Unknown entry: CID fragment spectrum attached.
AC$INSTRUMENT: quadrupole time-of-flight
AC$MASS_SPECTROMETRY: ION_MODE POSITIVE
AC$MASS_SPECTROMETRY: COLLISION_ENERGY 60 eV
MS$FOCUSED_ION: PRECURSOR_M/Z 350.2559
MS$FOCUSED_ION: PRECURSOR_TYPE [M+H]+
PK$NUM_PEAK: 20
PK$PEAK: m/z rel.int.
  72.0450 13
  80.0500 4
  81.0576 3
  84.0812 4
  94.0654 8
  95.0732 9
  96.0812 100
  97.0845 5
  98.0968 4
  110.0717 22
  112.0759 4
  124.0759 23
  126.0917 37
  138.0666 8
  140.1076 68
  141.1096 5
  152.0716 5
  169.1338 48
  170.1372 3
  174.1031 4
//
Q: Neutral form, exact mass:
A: 349.2478
Q: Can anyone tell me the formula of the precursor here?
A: C18H32N5O2+
Q: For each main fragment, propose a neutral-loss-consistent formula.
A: 169.1338 C9H17N2O+; 140.1076 C8H14NO+; 126.0917 C7H12NO+; 124.0759 C7H10NO+; 96.0812 C6H10N+
Q: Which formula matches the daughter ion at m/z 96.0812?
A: C6H10N+
Q: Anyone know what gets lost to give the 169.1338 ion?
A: C9H15N3O
Q: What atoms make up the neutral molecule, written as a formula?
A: C18H31N5O2
Q: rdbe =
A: 6
Q: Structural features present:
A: amide, tertiary amine, piperidine, pyrazole
Q: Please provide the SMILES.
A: Cc1cc(NC(=O)CN2CCC(C(=O)N(C)C)CC2)n(C(C)(C)C)n1
Q: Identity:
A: 1-{[(1-tert-butyl-3-methyl-1H-pyrazol-5-yl)carbamoyl]methyl}-N,N-dimethylpiperidine-4-carboxamide
